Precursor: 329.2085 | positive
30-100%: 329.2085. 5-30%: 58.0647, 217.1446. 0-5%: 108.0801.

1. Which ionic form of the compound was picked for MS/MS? [M+H]+
2. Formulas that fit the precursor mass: C17H24N6O (+0.2 ppm), C14H25FN6O2 (-3.3 ppm), C12H24F4N6 (+4.2 ppm); 13 CHNOPSFCl formulas within 5 ppm
3. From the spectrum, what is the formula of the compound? C17H24N6O
4. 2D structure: Cc1ccc(N2CC3CN(Cc4nc(C(C)C)no4)CC3C2)nn1
5. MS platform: Orbitrap ID-X
6. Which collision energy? NCE 20%
